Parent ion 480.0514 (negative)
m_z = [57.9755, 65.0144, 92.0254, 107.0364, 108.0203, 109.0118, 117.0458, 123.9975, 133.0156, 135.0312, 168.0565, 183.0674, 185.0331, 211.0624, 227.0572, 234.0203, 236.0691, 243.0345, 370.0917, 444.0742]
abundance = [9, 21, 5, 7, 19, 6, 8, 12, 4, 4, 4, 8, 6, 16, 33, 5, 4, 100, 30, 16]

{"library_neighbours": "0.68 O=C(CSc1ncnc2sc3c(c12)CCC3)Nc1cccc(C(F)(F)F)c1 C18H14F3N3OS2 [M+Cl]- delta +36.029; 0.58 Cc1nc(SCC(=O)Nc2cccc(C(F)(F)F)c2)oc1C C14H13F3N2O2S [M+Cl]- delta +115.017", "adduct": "[M+Cl]-", "formula": "C20H14F3N5O2S", "fragments": "444.0742 C20H13F3N5O2S-, 243.0345 C11H7N4OS-, 211.0624 C11H7N4O-, 183.0674 C10H7N4-, 57.9755 CNS-", "smiles": "O=C(CSc1nc2[nH]ncc2c(=O)n1-c1ccccc1)Nc1cccc(C(F)(F)F)c1", "instrument": "Orbitrap ID-X, MSn scans merged into one pseudo-MS2", "collision_energy": "merged NCE 15/20/40/60"}
